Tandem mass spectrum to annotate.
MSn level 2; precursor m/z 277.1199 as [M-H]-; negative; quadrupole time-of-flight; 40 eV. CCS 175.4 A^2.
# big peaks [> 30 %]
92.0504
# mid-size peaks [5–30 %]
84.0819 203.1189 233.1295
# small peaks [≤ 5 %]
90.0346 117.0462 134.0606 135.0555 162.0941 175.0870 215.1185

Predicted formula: C14H18N2O4. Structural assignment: Cc1nc(C(=O)NC2CCOC2(C)C)ccc1C(=O)O.
